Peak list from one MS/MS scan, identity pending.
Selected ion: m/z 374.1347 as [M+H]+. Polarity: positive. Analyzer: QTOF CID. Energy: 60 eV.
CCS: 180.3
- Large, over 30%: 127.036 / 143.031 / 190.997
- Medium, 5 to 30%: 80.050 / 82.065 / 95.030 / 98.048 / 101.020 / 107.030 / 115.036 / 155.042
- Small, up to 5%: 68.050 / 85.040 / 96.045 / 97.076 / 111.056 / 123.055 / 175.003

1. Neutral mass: 373.1272
2. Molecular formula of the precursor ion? C16H22F2N3O3S+
3. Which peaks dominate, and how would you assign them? 190.997 C7H5F2O2S+; 127.036 C7H5F2+; 115.036 C6H5F2+
4. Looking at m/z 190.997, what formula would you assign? C7H5F2O2S+
5. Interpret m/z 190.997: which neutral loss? C9H17N3O
6. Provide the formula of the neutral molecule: C16H21F2N3O3S
7. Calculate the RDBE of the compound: 7
8. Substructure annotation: sulfonamide; urea; benzene ring; piperidine; aryl fluoride
9. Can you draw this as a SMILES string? Cc1cc(S(=O)(=O)N2CCC3C(C2)NC(=O)N3C(C)C)c(F)cc1F
10. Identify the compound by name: (3aR,7aS)-5-(2,4-difluoro-5-methylbenzenesulfonyl)-1-(propan-2-yl)-octahydro-1H-imidazo[4,5-c]pyridin-2-one
